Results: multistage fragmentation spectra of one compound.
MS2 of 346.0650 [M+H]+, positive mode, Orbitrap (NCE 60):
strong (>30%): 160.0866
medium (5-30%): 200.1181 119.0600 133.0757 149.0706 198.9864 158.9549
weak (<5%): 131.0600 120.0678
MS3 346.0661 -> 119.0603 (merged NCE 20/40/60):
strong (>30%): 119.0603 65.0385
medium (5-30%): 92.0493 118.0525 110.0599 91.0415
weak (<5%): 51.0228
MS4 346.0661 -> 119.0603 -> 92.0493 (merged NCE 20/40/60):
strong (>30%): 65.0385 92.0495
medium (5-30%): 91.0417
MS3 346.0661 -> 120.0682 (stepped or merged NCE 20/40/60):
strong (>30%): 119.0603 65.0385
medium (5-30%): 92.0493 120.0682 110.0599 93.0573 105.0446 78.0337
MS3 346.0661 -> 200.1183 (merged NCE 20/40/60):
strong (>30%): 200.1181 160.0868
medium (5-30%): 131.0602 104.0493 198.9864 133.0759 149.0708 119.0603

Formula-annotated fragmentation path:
C15H17BrN5+ -(C8H10BrN3)-> C7H7N2+ -(CHN)-> C6H6N+
C15H17BrN5+ -(C8H9BrN3)-> C7H8N2+
C15H17BrN5+ -(C3H3BrN2)-> C12H14N3+
FORMULA: C15H16BrN5
SMILES: Cc1cc(C)c(C#N)c(N2CC(Cn3cc(Br)cn3)C2)n1
